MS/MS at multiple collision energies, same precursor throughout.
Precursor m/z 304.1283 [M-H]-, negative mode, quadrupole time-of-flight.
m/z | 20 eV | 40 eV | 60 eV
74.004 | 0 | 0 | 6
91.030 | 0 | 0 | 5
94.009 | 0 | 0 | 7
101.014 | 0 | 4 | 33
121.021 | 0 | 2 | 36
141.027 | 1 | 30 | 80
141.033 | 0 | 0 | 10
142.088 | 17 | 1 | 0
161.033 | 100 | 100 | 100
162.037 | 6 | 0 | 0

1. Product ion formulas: 161.033 C6H4F3N2-, 142.088 C7H12NO2-, 141.027 C6H3F2N2-, 121.021 C6H2FN2-, 101.014 C6HN2-
2. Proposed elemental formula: C13H18F3N3O2
3. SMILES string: CC(C)(C)C(CO)NC(=O)Nc1ccc(C(F)(F)F)nc1
4. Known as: 3-[(2S)-1-hydroxy-3,3-dimethylbutan-2-yl]-1-[6-(trifluoromethyl)pyridin-3-yl]urea
